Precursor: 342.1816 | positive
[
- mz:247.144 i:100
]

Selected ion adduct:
[M+H]+
Which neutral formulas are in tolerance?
C19H23N3O3 (+1.1 ppm), C13H25F2N3O5 (-5.6 ppm), C14H29F2N3S2 (-8.1 ppm), C14H21F2N7O (-9.5 ppm), C11H24FN5O6 (+9.6 ppm); 42 CHNOPSFCl formulas within 10 ppm
What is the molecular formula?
C19H23N3O3
Predicted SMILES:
CCc1cncc(C(=O)N2CC(OC)CC2COc2cccnc2)c1
MS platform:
Bruker timsTOF Pro 2
Which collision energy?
20 eV
CCS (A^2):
188.1
